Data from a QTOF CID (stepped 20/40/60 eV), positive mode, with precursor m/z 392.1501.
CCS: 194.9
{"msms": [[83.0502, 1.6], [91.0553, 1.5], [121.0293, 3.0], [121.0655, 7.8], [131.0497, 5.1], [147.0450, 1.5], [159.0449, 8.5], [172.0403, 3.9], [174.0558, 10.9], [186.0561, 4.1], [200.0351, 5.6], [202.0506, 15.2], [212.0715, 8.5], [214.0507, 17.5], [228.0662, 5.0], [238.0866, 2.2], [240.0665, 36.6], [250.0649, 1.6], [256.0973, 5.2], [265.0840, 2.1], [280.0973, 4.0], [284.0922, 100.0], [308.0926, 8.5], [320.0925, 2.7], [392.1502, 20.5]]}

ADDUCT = [M+H]+
FRAGMENTS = 284.0922 C16H14NO4+, 240.0665 C14H10NO3+, 214.0507 C12H8NO3+, 202.0506 C11H8NO3+, 174.0558 C10H8NO2+
FORMULA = C23H21NO5
RDBE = 14
SMILES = COc1ccc(C2c3c(oc4ccccc4c3=O)C(=O)N2CC2CCCO2)cc1
